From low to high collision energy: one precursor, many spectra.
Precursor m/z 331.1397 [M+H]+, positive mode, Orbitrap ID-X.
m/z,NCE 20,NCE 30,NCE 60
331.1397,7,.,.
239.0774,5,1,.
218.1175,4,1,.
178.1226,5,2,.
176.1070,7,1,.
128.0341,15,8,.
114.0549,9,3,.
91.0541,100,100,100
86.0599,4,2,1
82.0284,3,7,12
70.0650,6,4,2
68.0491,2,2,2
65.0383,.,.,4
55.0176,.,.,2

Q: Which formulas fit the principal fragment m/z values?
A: 91.0541 C7H7+, 82.0284 C4H4NO+
Q: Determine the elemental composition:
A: C16H18N4O4
Q: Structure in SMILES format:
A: OC(=O)Cn1cc(C(=O)N2CCC(OCc3ccccc3)C2)nn1
